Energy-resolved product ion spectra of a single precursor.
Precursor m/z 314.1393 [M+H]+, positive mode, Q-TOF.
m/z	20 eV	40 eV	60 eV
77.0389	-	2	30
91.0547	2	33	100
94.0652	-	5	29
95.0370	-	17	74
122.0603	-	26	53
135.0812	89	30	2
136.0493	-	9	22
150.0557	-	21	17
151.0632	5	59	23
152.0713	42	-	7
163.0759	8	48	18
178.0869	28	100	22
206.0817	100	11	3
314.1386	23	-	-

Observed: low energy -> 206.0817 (C11H12NO3+) base peak; high energy -> 91.0547 (C7H7+) base peak.
Q: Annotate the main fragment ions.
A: 206.0817 C11H12NO3+, 178.0869 C10H12NO2+, 163.0759 C10H11O2+, 152.0713 C8H10NO2+, 151.0632 C8H9NO2+, 150.0557 C8H8NO2+, 135.0812 C9H11O+, 122.0603 C7H8NO+
Q: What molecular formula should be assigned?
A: C18H19NO4
Q: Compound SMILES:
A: Cc1ccc(OC(C)C(=O)Nc2ccc3c(c2)OCCO3)cc1
